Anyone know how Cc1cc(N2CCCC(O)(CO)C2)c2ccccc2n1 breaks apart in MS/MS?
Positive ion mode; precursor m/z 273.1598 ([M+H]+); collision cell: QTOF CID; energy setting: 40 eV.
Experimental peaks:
273.160: 100 C16H21N2O2+;
171.092: 30 C11H11N2+;
159.092: 20 C10H11N2+;
227.119: 18 C14H15N2O+;
185.108: 18 C12H13N2+;
255.149: 17 C16H19N2O+;
144.081: 16 C10H10N+;
243.149: 6 C15H19N2O+;
158.086: 6 C10H10N2+;
199.123: 4 C13H15N2+;
143.073: 4 C10H9N+;
241.135: 4 C15H17N2O+;
197.108: 3 C13H13N2+;
173.107: 3 C11H13N2+;
97.065: 2 C6H9O+;
183.092: 2 C12H11N2+
